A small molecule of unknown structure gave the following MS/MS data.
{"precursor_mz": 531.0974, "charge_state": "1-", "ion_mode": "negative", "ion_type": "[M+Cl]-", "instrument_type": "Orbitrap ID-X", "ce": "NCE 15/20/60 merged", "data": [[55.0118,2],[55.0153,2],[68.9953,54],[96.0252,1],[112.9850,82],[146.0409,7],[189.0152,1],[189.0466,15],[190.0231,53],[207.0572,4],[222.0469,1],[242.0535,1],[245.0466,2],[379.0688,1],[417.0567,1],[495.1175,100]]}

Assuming [M+Cl]-, subtracting the adduct gives 531.0974 - 34.9694 = 496.1280 Da for the neutral.
Candidates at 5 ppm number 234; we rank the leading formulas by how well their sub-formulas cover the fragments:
C24H16F4N6O2 +1.8 ppm, 98%
C22H29F4O2PS2 -0.6 ppm, 69%
C15H19F3N8O8 +0.4 ppm, 68%
Note: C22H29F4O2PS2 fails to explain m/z 495.1175, but C24H16F4N6O2 accounts for it as C24H15F4N6O2-.
Since C24H16F4N6O2 explains more fragment intensity than any rival, it was chosen (+1.8 ppm, RDBE 18).
My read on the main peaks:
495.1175 C24H15F4N6O2-, loss of hydrogen chloride (ClH)
190.0231 C6H3F3N3O-, loss of C18H13ClFN3O
189.0466 C10H6FN2O-, loss of C14H10ClF3N4O
146.0409 C9H5FN-, loss of C15H11ClF3N5O2
68.9953 CF3-, loss of C23H16ClFN6O2
Fragment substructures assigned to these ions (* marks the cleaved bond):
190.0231 *C(=O)Nc1c(C(F)(F)F)nn(*)c1C
189.0466 *c1cc(C(N)=O)nc2cc(F)ccc12
146.0409 *c1cc(*)c2ccc(F)cc2n1
68.9953 *C(F)(F)F
We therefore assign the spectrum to c12cc(F)ccc1c(C(=O)Nc1c(C(F)(F)F)nn(Cc3ccc(C#N)cc3)c1C)cc(C(N)=O)n2, a compound of formula C24H16F4N6O2.
